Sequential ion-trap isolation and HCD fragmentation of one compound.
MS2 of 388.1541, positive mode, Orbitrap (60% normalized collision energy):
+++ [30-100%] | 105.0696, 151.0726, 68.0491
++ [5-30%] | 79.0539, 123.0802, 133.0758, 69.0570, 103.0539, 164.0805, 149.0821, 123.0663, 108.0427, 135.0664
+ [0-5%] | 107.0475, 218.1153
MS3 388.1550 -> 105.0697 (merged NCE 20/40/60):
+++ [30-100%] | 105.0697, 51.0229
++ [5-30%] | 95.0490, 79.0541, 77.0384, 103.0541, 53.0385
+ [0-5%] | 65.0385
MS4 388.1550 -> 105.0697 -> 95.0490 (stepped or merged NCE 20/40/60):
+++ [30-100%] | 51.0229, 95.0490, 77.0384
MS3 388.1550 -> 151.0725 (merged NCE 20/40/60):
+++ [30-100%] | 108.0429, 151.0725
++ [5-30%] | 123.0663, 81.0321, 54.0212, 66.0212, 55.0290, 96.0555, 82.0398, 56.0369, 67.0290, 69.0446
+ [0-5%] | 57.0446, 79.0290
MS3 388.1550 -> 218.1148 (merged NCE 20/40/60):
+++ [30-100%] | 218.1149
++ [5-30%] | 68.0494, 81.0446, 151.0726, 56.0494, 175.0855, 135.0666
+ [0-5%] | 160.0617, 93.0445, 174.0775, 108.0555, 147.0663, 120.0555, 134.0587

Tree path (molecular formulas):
C17H22N7O2S+ -(C9H13N7O2S)-> C8H9+
C17H22N7O2S+ -(C12H15NO2S)-> C5H7N6+
C17H22N7O2S+ -(C8H10O2S)-> C9H12N7+
ADDUCT	[M+H]+
FORMULA	C17H21N7O2S
SMILES	Cc1ccc(S(=O)(=O)N2CCN(c3ncnc4c3nnn4C)CC2)c(C)c1
